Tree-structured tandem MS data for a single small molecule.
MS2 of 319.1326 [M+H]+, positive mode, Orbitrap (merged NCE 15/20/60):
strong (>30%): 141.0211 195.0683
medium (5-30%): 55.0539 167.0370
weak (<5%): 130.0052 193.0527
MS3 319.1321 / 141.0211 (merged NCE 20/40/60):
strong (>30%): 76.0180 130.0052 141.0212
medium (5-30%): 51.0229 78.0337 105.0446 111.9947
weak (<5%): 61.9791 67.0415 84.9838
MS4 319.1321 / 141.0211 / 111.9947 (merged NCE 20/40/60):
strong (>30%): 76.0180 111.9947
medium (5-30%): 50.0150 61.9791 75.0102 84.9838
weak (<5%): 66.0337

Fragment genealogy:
C16H20ClN4O+, minus C10H14N2O gives C6H6ClN2+, minus CH3N gives C5H3ClN+
FORMULA	C16H19ClN4O
SMILES	c1nc(OC2CCN(c3ncccc3Cl)CC2)ncc1CC
